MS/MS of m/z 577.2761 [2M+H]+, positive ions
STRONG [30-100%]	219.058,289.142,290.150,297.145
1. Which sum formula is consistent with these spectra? C13H16N6O2
2. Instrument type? Bruker timsTOF Pro 2
3. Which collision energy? stepped 20/40 eV
4. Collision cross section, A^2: 222.8
